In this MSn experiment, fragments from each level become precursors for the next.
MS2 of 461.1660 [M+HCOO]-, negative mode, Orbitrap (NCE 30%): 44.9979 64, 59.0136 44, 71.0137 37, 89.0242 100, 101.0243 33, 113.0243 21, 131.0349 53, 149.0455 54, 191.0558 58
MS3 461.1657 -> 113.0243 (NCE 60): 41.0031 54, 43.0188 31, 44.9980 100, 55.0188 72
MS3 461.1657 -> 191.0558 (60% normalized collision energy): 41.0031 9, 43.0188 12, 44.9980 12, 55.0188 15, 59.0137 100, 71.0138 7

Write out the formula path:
C20H29O12- -(C15H24O9)-> C5H5O3-
C20H29O12- -(C13H18O6)-> C7H11O6-
{"formula": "C19H28O10", "class": "Carbohydrates and carbohydrate conjugates", "np_class": "Shikimates and Phenylpropanoids > Phenylethanoids (C6-C2)", "smiles": "OC1COC(OCC2OC(OCCc3ccccc3)C(O)C(O)C2O)C(O)C1O", "name": "2-Phenylethyl beta-primeveroside"}
